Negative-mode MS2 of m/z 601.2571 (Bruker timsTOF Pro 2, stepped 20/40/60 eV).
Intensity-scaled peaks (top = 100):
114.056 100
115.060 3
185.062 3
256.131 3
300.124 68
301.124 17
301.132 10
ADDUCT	[2M-H]-
PRECURSOR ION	C34H37N2O8-
FORMULA	C17H19NO4
SMILES	CCc1oc2ccccc2c1CC(=O)N1CCCC1C(=O)O
